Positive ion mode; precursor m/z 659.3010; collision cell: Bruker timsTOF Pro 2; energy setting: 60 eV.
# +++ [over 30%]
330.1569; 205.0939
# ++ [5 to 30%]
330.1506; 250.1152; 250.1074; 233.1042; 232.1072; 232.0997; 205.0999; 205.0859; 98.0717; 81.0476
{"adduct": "[2M+H]+", "neutral_mass": "329.1463", "formula": "C14H18F3N5O", "fragments": "98.0717 C4H8N3+", "groups": "amide; imidazole; pyrazole; trifluoromethyl", "smiles": "Cc1nn(CC(F)(F)F)c(C)c1C(C)C(=O)NCc1ncc[nH]1", "name": "2-[3,5-dimethyl-1-(2,2,2-trifluoroethyl)-1H-pyrazol-4-yl]-N-[(1H-imidazol-2-yl)methyl]propanamide"}
